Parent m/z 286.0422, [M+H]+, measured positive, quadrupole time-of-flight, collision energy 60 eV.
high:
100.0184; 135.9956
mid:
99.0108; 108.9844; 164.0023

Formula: C11H12ClN3O2S. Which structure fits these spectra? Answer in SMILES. N#Cc1ccc(S(=O)(=O)N2CCC(N)C2)cc1Cl.
